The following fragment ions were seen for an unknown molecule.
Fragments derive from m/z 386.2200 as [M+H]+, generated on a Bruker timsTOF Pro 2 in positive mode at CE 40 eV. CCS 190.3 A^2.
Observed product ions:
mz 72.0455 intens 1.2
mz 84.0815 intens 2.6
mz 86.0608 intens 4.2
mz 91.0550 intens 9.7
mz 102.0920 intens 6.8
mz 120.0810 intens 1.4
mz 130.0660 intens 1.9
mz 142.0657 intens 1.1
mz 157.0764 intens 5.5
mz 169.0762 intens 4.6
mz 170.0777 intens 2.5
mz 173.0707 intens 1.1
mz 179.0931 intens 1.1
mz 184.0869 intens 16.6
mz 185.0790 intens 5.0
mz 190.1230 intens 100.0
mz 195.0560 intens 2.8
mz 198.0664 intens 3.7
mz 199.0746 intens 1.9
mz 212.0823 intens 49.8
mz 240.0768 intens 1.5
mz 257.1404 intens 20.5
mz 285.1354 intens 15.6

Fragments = 257.1404 C14H17N4O+; 212.0823 C12H10N3O+; 190.1230 C12H16NO+
Formula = C20H27N5O3
Smiles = CN(C)C(=O)Cn1cc(NC(=O)C(c2ccccc2)N2CCC(O)CC2)cn1
